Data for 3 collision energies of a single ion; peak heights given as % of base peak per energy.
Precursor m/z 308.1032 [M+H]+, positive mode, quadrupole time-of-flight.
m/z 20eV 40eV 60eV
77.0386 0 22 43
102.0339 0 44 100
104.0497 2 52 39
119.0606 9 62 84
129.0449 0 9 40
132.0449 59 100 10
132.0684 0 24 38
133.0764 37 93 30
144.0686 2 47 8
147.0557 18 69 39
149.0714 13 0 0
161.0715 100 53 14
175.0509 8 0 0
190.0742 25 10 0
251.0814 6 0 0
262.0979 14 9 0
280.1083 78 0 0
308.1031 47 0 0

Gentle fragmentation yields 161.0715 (C9H9N2O+) as the main ion, while stronger fragmentation makes 102.0339 (C7H4N+) the main ion.
Top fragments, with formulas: 280.1083 C16H14N3O2+; 262.0979 C16H12N3O+; 190.0742 C10H10N2O2+; 161.0715 C9H9N2O+; 149.0714 C8H9N2O+; 147.0557 C8H7N2O+; 144.0686 C9H8N2+; 133.0764 C8H9N2+
Which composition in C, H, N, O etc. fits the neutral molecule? C17H13N3O3
Structure, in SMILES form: N#Cc1ccccc1OCC(=O)N1CC(=O)Nc2ccccc21
